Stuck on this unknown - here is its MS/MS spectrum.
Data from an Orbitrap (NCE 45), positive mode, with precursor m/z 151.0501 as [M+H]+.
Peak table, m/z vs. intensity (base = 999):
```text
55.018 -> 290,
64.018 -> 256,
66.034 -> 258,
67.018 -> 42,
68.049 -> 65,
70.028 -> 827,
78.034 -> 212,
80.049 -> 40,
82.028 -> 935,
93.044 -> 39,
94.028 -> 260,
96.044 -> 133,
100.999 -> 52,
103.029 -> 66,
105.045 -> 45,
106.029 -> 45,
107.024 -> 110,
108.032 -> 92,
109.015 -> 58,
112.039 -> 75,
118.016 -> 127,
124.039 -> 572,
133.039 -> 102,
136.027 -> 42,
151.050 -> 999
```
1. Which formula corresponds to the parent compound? C7H6N2O2
2. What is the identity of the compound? 3-Pyridinecarbonitrile, 1,2-dihydro-4-methoxy-2-oxo-
3. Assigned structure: COc1cc[nH]c(=O)c1C#N
